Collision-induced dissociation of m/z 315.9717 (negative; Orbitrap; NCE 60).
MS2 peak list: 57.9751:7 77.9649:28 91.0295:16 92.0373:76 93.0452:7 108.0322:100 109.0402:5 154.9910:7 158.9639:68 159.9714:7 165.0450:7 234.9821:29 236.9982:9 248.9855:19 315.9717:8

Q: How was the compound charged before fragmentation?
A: [M-H]-
Q: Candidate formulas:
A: C12H6F3NO2S2 (-0.7 ppm), C11H9Cl2N3O2S (-0.9 ppm), C11H2F3NO7 (+2.0 ppm), C9H7F4NO3S2 (-4.3 ppm), C12H10Cl2NO3P (+4.5 ppm); 29 CHNOPSFCl formulas within 5 ppm
Q: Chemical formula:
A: C11H9Cl2N3O2S
Q: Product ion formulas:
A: 234.9821 C11H5Cl2N2-; 158.9639 C6H3Cl2N-; 92.0373 C5H4N2-; 91.0295 C5H3N2-; 77.9649 NO2S-
Q: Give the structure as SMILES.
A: c1c(Nc2ccncc2S(N)(=O)=O)ccc(Cl)c1Cl
